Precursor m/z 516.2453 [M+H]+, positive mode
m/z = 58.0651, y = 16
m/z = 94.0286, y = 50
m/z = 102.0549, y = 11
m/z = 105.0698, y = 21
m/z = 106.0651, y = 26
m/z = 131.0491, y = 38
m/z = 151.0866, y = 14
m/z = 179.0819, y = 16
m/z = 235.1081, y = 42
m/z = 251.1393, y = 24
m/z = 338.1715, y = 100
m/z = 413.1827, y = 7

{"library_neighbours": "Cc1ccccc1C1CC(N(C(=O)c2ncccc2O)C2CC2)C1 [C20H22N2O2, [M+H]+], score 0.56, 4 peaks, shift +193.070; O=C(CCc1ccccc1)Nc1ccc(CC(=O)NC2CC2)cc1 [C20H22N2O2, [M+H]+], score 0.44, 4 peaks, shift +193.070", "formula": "C25H33N5O7", "fragments": "338.1715 C16H24N3O5+; 251.1393 C13H19N2O3+; 235.1081 C12H15N2O3+; 179.0819 C9H11N2O2+; 131.0491 C9H7O+; 106.0651 C7H8N+; 105.0698 C8H9+; 94.0286 C5H4NO+", "smiles": "CCC(NC(=O)CC(NC(=O)C(CO)NC(=O)C(CC)NC(=O)c1ccc[nH]1)c1ccccc1)C(=O)O", "name": "Asterinin D", "reported_from": "Aster tataricus", "instrument": "Orbitrap ID-X", "collision_energy": "stepped or merged NCE 15/20/60"}
